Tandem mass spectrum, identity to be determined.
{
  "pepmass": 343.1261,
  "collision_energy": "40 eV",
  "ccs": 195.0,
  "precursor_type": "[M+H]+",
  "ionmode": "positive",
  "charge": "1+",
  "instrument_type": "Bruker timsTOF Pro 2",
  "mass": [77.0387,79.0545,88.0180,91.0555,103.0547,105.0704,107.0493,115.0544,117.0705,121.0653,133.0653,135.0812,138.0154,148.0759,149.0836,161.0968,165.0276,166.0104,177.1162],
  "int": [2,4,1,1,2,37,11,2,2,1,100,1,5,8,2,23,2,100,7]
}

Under [M+H]+, neutral M equals 343.1261 - 1.0073 = 342.1188 Da.
Elemental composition C19H16F2N2O2 (+2.5 ppm, RDBE 12), picked from 76 formulas within 10 ppm.
Peak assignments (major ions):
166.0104 C8H2F2NO+, loss of C11H15NO
148.0759 C9H10NO+, loss of C10H7F2NO
138.0154 C7H2F2N+, loss of C12H15NO2
133.0653 C9H9O+, loss of C10H8F2N2O
107.0493 C7H7O+, loss of C12H10F2N2O
105.0704 C8H9+, loss of C11H8F2N2O2
79.0545 C6H7+, loss of C13H10F2N2O2
Parts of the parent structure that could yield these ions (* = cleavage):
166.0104 *C(=O)c1c(F)cc(C#N)cc1F
148.0759 *NC1CC1c1ccc(O*)cc1
138.0154 *c1c(F)cc(C#N)cc1F
107.0493 *COc1ccc(*)cc1
The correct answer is 4-cyano-N-[(1R,2S)-2-(4-ethoxyphenyl)cyclopropyl]-2,6-difluorobenzamide, C19H16F2N2O2, SMILES CCOc1ccc(C2CC2NC(=O)c2c(F)cc(C#N)cc2F)cc1.
